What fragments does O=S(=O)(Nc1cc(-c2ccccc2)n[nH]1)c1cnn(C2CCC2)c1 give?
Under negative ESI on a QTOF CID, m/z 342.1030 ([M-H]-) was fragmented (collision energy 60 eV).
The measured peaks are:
67.031 (9), 93.046 (99), 121.077 (100), 157.007 (2)
